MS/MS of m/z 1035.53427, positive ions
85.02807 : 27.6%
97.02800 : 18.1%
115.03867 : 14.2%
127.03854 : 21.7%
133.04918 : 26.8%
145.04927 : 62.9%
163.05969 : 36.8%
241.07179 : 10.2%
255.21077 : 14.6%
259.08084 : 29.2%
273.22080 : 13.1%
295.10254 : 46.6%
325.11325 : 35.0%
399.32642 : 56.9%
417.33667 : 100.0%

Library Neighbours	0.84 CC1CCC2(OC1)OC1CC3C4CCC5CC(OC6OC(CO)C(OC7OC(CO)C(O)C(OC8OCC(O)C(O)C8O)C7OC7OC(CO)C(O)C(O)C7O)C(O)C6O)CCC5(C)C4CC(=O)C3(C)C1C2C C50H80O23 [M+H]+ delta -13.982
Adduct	[M+H]+
Neutral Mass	1034.5298
Formula	C50H82O22
Class	Steroidal glycosides
Np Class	Terpenoids > Steroids
Smiles	CC1CCC2(OC1)OC1CC3C4CCC5CC(OC6OC(CO)C(OC7OC(COC8OCC(O)C(O)C8O)C(OC8OC(CO)C(O)C(O)C8O)C(O)C7O)C(O)C6O)CCC5(C)C4CCC3(C)C1C2C
Instrument	Orbitrap ID-X
Collision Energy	NCE 20%
